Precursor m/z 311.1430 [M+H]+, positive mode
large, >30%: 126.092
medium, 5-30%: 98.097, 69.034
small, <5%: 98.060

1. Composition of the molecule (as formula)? C15H22N2O3S
2. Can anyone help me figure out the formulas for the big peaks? 126.092 C7H12NO+; 98.097 C6H12N+; 69.034 C4H5O+
3. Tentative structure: CCS(=O)(=O)c1ccc(NC(C)CN2CCCC2=O)cc1
4. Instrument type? Bruker timsTOF Pro 2
5. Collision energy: 40 eV
6. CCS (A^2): 178.7
